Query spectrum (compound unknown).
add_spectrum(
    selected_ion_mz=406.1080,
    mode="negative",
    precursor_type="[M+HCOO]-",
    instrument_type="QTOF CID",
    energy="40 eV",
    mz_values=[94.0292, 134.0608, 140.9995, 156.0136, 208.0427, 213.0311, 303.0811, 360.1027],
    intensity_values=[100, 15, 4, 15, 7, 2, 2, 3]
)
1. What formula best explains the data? C17H19N3O4S
2. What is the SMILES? CNC(=O)c1ccc(S(=O)(=O)N2CCC(Oc3cccnc3)C2)cc1
